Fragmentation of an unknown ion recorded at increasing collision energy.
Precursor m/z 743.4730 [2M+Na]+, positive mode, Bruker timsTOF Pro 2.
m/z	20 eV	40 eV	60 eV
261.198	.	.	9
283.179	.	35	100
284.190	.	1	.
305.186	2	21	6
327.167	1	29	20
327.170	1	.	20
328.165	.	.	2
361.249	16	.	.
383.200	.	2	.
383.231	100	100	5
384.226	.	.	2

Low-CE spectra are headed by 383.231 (C21H32N2NaO3+); high-CE spectra are headed by 283.179 (C16H24N2NaO+).
Question: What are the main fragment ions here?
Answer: 383.231 C21H32N2NaO3+; 327.170 C19H23N2O3+; 327.167 C17H24N2NaO3+; 305.186 C17H25N2O3+; 283.179 C16H24N2NaO+
Question: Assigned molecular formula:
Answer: C21H32N2O3
Question: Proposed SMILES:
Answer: Cc1cccc(CC(=O)N2CC(C)C(C)(CNC(=O)OC(C)(C)C)C2)c1
Question: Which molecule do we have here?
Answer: tert-butyl N-{[(3R,4S)-3,4-dimethyl-1-[2-(3-methylphenyl)acetyl]pyrrolidin-3-yl]methyl}carbamate
